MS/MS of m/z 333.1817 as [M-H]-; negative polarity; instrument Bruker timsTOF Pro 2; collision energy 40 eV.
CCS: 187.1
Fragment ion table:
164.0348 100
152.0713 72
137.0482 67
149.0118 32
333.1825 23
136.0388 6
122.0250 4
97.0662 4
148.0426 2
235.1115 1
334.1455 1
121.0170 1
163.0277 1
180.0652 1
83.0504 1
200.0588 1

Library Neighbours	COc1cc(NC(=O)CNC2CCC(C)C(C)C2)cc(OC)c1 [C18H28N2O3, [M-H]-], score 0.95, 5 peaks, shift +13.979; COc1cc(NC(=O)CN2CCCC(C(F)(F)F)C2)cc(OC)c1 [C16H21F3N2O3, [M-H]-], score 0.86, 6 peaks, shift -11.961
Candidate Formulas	C18H26N2O4 (-0.8 ppm), C21H28ClF (+7.8 ppm), C18H26F4O (-9.0 ppm); 28 CHNOPSFCl formulas within 10 ppm
Formula	C18H26N2O4
Smiles	C12CCCCC1OCCN2CC(=O)Nc1cc(OC)cc(OC)c1
